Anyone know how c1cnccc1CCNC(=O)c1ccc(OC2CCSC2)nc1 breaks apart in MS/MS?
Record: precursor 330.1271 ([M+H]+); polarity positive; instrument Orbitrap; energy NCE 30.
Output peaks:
- Dominant, over 30%: 106.065
- Intermediate, 5 to 30%: 87.026 192.084
